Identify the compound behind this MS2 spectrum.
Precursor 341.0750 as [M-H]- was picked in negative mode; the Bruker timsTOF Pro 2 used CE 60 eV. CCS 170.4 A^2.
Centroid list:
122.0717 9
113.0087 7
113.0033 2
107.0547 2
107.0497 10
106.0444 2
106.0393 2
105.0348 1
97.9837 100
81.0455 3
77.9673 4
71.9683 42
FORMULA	C13H18N4O3S2
SMILES	COc1ccsc1S(=O)(=O)N1CCN(C)C(c2ncc[nH]2)C1
